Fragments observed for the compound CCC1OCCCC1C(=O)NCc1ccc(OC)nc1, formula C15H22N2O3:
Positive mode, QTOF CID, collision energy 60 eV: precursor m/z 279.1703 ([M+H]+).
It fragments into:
65.0382, 6; 67.0545, 10; 77.0390, 5; 78.0340, 30; 80.0497, 29; 92.0500, 10; 93.0576, 12; 94.0653, 62; 95.0597, 7; 105.0447, 9; 106.0282, 5; 108.0446, 100; 110.0603, 8; 122.0602, 84; 123.0555, 21; 133.0399, 10; 137.0711, 11; 162.1032, 5; 164.1187, 10; 165.0671, 11
Ion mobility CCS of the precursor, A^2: 170.1
